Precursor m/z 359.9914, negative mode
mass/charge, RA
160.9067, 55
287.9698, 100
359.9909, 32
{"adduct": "[M-H]-", "formula": "C13H16BrNO4S", "groups": "carboxylic acid; amide; thiophene; aryl bromide", "smiles": "O=C(O)CCN(C(=O)c1ccc(Br)s1)C1CCOCC1", "instrument": "Bruker timsTOF Pro 2", "collision_energy": "20 eV", "ccs": "178.2"}
